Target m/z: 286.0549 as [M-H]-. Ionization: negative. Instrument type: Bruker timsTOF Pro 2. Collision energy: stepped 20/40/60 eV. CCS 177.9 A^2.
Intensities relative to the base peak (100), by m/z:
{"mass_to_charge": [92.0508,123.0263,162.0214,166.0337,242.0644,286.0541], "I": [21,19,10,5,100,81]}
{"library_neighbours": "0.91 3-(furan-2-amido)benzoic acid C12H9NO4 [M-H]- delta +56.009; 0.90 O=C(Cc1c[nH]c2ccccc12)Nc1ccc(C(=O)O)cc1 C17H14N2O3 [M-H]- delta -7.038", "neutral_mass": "287.0616", "formula": "C15H13NO3S", "name": "3-{4H,5H,6H-cyclopenta[b]thiophene-2-amido}benzoic acid", "smiles": "O=C(O)c1cccc(NC(=O)c2cc3c(s2)CCC3)c1"}
